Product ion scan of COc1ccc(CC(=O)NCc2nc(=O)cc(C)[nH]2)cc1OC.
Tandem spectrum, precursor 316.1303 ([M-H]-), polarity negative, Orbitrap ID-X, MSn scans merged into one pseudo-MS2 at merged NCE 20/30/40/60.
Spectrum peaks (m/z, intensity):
strong (>30%): 41.9984 [CNO-] 109.0407 [C5H5N2O-] 138.0670 [C6H8N3O-]
medium (5-30%): 316.1302 [C16H18N3O4-]
weak (<5%): 65.9985 122.0486 [C6H6N2O-]
